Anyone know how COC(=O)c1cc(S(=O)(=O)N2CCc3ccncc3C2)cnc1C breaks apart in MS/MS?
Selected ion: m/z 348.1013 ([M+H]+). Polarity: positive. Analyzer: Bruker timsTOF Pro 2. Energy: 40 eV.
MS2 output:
133.077 | 100
106.066 | 69
107.074 | 43
119.061 | 19
122.061 | 18
120.045 | 11
168.066 | 7
348.102 | 6
316.074 | 6
167.058 | 4
118.066 | 4
151.064 | 4
184.007 | 3
152.071 | 3
216.033 | 3
132.070 | 2
